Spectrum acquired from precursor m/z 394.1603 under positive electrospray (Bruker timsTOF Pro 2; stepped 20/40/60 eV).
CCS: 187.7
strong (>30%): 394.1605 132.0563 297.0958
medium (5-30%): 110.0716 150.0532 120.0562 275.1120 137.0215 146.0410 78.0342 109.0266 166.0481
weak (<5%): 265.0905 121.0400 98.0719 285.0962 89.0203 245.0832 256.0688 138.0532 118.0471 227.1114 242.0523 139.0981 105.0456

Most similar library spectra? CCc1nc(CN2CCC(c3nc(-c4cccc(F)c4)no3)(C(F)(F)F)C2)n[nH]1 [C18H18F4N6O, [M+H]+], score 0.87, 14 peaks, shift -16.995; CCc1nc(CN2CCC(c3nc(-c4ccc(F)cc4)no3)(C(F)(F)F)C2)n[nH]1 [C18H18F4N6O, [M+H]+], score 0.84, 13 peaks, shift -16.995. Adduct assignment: [M+H]+. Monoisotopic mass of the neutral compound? 393.1525. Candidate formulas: C17H18F3N7O (+1.3 ppm), C16H23ClF3N5O (-3.3 ppm), C12H25F2N3O9 (-7.3 ppm), C24H24FNOS (-8.2 ppm); 115 CHNOPSFCl formulas within 10 ppm. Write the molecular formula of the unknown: C17H18F3N7O. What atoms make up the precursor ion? C17H19F3N7O+. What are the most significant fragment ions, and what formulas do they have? 297.0958 C13H12F3N4O+, 265.0905 C12H11F2N4O+, 120.0562 C6H6N3+, 110.0716 C5H8N3+, 109.0266 C4H4F3+, 78.0342 C5H4N+. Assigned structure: CCc1nc(CN2CCC(c3nc(-c4ccncc4)no3)(C(F)(F)F)C2)n[nH]1.
